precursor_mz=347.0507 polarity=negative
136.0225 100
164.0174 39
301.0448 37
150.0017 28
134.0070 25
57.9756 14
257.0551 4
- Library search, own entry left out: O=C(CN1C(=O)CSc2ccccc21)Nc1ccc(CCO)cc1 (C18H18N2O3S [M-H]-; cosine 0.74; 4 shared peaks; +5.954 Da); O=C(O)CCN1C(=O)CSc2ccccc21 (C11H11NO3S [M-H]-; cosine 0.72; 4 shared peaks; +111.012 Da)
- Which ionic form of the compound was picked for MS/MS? [M+HCOO]-
- Mass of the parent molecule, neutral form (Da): 302.0525
- Which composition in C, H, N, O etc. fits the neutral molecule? C15H11FN2O2S
- Major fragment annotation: 301.0448 C15H10FN2O2S-; 164.0174 C8H6NOS-; 150.0017 C7H4NOS-; 136.0225 C7H6NS-; 134.0070 C7H4NS-
- From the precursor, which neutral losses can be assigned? CH2O2 (formic acid from the adduct) to 301.0448
- Which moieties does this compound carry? amide; benzene ring; thiazole; aryl fluoride
- Suggested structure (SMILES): O=C(Cn1c(=O)sc2ccccc21)Nc1cccc(F)c1
- Instrument: Orbitrap ID-X, MSn scans merged into one pseudo-MS2
- Which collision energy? merged NCE 15/20/40/60
